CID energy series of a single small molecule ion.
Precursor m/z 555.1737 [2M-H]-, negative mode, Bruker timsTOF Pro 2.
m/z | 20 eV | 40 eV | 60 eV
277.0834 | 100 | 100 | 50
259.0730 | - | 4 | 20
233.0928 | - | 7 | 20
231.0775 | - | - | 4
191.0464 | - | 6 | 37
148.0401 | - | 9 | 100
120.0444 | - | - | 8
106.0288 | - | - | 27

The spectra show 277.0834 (C13H13N2O5-) as the strongest signal at low energy, with 148.0401 (C8H6NO2-) taking its place at high energy.
{"fragments": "277.0834 C13H13N2O5-; 259.0730 C13H11N2O4-; 233.0928 C12H13N2O3-; 191.0464 C9H7N2O3-; 148.0401 C8H6NO2-; 106.0288 C6H4NO-", "formula": "C13H14N2O5", "smiles": "O=C(O)CCCNC(=O)c1ccc2c(c1)OCC(=O)N2"}
